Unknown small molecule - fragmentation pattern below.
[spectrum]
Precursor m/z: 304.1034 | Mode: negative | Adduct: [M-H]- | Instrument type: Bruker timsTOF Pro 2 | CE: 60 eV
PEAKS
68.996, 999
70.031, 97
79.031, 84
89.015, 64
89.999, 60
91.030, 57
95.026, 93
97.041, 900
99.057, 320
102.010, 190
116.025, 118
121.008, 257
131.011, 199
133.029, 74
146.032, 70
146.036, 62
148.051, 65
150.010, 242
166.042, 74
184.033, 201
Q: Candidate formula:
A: C11H14F3N5O2
Q: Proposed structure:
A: Cn1cc(C(NC(=O)N2CCNC(=O)C2)C(F)(F)F)cn1
